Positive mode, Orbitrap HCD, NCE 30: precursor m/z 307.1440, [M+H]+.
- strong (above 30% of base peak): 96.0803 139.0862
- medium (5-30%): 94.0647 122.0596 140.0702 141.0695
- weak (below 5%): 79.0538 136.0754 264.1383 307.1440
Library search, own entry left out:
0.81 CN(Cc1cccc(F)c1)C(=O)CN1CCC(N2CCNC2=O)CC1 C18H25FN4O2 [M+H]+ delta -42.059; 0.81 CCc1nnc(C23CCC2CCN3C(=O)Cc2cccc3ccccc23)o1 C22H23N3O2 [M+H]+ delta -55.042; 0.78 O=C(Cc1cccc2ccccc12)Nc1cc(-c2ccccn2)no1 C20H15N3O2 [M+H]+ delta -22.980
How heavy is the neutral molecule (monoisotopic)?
306.1368
Based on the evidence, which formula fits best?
C19H18N2O2
Functional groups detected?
amide, benzene ring
Connectivity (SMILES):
O=C(Cc1cccc2ccccc12)Nc1onc2c1CCCC2
